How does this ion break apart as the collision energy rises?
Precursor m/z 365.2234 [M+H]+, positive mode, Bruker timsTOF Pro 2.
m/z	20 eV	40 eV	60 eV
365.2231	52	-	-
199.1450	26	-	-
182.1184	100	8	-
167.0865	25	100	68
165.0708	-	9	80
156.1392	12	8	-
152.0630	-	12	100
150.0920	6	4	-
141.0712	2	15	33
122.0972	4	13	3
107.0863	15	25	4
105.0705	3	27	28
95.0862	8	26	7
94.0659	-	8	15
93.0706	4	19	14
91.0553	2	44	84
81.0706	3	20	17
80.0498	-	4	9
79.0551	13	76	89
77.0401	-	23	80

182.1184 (C10H16NO2+) is most intense at low collision energy but is overtaken by 152.0630 (C12H8+) at high collision energy.
Question: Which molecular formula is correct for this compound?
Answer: C23H28N2O2
Question: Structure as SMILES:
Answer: COCC1(C2CCC2)CN(C(=O)NC2CC2c2ccc3ccccc3c2)C1
